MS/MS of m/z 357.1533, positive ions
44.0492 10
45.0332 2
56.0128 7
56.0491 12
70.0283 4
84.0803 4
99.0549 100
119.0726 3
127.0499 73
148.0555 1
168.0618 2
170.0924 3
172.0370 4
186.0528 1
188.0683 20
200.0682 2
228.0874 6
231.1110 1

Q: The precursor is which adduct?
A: [M+H]+
Q: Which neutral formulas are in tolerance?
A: C16H19F3N4O2 (0.0 ppm), C11H25FN6O2S2 (-1.2 ppm), C13H23ClF6N2 (+1.8 ppm), C12H29N4O2PS2 (-2.6 ppm); 39 CHNOPSFCl formulas within 5 ppm
Q: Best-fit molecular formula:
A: C16H19F3N4O2
Q: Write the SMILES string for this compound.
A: c1cc(N2CCN(CCN3C(=O)CNC3=O)CC2)cc(C(F)(F)F)c1
Q: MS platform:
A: Orbitrap ID-X
Q: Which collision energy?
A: NCE 60
